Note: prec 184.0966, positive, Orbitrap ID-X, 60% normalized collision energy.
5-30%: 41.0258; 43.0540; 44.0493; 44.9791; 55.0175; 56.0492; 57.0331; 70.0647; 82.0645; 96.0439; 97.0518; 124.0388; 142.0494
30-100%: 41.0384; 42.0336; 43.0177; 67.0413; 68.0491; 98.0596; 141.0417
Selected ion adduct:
[M+H]+
Formula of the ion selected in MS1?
C9H14NO3+
Fragment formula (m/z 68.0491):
C4H6N+
Neutral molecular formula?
C9H13NO3
IHD?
4
Top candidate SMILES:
Cc1nc(CC(C)C)oc1C(=O)O
